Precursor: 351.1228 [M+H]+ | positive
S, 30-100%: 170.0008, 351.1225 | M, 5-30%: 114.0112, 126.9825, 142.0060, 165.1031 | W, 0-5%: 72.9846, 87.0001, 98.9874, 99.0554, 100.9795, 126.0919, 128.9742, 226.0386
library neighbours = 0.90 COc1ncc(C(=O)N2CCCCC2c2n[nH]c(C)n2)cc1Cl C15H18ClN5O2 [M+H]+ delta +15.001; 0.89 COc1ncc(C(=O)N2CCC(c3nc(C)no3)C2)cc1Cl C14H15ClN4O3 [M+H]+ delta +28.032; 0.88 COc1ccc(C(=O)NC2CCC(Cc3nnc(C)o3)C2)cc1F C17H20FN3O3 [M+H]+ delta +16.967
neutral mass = 350.1146
candidate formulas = C9H18F4N6O2S (+2.0 ppm), C16H19ClN4O3 (+2.7 ppm), C13H23Cl2F3N2O (+4.5 ppm), C19H17F3O3 (+7.3 ppm), C15H16F2N6S (+8.6 ppm); 101 CHNOPSFCl formulas within 10 ppm
formula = C16H19ClN4O3
smiles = COc1ncc(C(=O)NC2CCC(Cc3nnc(C)o3)C2)cc1Cl
name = 5-chloro-6-methoxy-N-[(1S,3R)-3-[(5-methyl-1,3,4-oxadiazol-2-yl)methyl]cyclopentyl]pyridine-3-carboxamide
instrument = Bruker timsTOF Pro 2
collision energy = stepped 20/40/60 eV
ccs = 183.2
